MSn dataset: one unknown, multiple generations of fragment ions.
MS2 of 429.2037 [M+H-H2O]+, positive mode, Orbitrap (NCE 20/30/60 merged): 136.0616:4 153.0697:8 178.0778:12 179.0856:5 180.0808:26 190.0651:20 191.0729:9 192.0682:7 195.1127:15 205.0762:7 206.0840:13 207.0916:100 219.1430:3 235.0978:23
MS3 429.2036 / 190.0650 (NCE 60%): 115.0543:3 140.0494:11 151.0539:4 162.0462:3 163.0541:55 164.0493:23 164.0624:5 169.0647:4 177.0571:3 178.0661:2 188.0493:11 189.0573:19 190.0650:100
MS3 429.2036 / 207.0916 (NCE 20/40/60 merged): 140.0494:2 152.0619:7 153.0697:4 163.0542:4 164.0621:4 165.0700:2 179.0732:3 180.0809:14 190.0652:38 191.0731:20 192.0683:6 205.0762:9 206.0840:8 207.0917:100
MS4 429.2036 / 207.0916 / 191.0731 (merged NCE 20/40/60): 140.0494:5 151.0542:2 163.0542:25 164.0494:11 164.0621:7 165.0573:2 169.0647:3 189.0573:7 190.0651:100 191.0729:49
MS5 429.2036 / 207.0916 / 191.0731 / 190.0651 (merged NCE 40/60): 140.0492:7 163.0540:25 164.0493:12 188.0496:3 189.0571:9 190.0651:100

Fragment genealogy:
C24H25N6O2+, minus C10H14N4O2 gives C14H11N2+, minus H2N gives C14H9N+, minus H gives C14H8N+
- Which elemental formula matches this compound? C24H26N6O3
- Name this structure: Olmesartan
- SMILES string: CCCc1nc(C(C)(C)O)c(C(=O)O)n1Cc1ccc(-c2ccccc2-c2nn[nH]n2)cc1
